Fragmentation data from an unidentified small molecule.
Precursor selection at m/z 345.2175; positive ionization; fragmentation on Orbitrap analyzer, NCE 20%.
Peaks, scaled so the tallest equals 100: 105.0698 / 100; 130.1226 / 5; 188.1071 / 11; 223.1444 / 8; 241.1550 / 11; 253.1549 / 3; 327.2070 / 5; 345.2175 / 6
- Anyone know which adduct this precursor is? [M+H]+
- What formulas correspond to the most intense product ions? 241.1550 C12H21N2O3+, 188.1071 C12H14NO+, 105.0698 C8H9+
- Any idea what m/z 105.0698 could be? C8H9+
- Formula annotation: C20H28N2O3
- Proposed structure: Cc1ccc(CN2C(=O)CCC2C(=O)N2CCCC2CC(C)O)cc1
